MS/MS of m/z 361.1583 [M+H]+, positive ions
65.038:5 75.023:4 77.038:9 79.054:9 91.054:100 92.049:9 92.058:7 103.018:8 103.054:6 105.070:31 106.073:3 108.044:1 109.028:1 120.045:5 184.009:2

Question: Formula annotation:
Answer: C19H24N2O3S
Question: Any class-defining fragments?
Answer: 91.054 = benzyl/tropylium; 77.038 = phenyl
Question: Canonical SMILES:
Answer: O=S(=O)(NCC(Cc1ccccc1)C(C)C)c1cccc(C(N)=O)c1
Question: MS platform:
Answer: Bruker timsTOF Pro 2
Question: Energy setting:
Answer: 60 eV
Question: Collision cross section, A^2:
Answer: 180.3
